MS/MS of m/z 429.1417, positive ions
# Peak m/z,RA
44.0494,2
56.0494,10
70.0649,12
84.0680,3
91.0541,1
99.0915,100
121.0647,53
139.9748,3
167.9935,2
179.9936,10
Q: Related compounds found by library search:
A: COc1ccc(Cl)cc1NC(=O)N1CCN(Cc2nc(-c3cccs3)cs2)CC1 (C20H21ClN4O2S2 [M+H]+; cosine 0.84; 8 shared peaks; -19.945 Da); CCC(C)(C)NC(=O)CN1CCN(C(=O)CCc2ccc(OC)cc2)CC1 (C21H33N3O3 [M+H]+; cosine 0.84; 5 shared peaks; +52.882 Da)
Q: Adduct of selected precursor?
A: [M+H]+
Q: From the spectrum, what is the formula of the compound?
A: C21H24N4O2S2
Q: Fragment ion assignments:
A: 121.0647 C8H9O+; 99.0915 C5H11N2+; 70.0649 C4H8N+
Q: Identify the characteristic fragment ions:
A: 121.0647 = methoxybenzyl
Q: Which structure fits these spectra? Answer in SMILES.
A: COc1ccc(CNC(=O)N2CCN(Cc3nc(-c4cccs4)cs3)CC2)cc1
Q: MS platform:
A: Orbitrap ID-X
Q: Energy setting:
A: NCE 60
